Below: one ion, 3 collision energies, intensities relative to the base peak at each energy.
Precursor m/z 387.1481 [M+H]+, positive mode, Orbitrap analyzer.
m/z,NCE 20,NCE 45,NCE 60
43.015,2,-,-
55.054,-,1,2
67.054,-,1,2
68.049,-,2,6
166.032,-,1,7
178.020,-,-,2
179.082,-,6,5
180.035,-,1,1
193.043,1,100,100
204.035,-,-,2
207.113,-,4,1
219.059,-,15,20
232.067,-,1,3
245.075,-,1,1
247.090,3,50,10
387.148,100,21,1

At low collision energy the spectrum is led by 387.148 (C19H23N4O3S+); at high energy, 193.043 (C9H9N2OS+) takes over.
{"formula": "C19H22N4O3S", "smiles": "C1(=O)CN(C2CCN(c3nc4cc(OC)ccc4s3)CC2)C(=O)N1C1CC1", "name": "3-cyclopropyl-1-[1-(5-methoxy-1,3-benzothiazol-2-yl)piperidin-4-yl]imidazolidine-2,4-dione"}
